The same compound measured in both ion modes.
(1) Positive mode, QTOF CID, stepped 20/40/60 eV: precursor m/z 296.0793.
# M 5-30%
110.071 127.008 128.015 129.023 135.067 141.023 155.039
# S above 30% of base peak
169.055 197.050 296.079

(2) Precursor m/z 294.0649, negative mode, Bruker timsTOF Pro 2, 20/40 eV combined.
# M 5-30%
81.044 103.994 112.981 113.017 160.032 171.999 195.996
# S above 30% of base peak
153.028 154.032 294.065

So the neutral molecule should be 295.0720 from 296.0793 as [M+H]+, 295.0722 from 294.0649 as [M-H]-.
1. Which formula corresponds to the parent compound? C9H12F3N5OS
2. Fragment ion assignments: from the [M+H]+ precursor, 197.050 C7H9N4OS+, 169.055 C6H9N4S+, 141.023 C4H5N4S+, 129.023 C3H5N4S+, 127.008 C3H3N4S+
3. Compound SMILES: C=CCn1c(N)nnc1SCC(=O)NCC(F)(F)F
